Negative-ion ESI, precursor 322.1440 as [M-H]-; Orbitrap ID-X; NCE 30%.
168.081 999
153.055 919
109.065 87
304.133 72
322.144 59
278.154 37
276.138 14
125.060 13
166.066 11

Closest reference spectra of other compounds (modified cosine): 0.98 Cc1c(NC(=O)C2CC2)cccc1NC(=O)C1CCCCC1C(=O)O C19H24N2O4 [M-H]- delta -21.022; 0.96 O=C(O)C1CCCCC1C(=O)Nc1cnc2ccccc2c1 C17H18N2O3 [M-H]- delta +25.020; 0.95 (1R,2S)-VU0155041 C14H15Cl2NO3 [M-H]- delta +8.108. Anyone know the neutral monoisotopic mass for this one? 323.1521. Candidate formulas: C13H18FN7O2 (+2.1 ppm), C12H22F5NO3 (-2.2 ppm), C20H21NO3 (-2.7 ppm), C12H23ClFN5O2 (-3.6 ppm); 19 CHNOPSFCl formulas within 5 ppm. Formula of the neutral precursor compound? C20H21NO3. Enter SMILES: O=C(O)C1CCCCC1C(=O)Nc1ccccc1-c1ccccc1.
